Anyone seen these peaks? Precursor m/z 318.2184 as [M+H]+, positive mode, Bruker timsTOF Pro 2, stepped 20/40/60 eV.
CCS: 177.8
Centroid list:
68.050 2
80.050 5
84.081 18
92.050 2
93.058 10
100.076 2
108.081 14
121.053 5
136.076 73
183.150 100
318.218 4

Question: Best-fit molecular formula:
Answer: C18H27N3O2
Question: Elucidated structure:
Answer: CC(C)c1[nH]ccc1C(=O)N1CCCC(N2CCCCC2=O)C1
